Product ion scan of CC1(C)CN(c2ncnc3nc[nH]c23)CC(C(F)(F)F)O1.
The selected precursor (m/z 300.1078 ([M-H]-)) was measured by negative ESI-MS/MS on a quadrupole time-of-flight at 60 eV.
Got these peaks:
peak_mz I
68.996 0.08
90.010 0.10
92.026 0.12
106.029 0.05
117.021 0.92
118.028 0.43
119.036 0.25
132.033 0.28
133.040 0.63
144.032 0.57
145.052 0.04
146.047 1.00
157.039 0.06
158.047 0.18
168.031 0.05
172.063 0.41
175.051 0.06
181.038 0.05
186.078 0.11
202.109 0.05
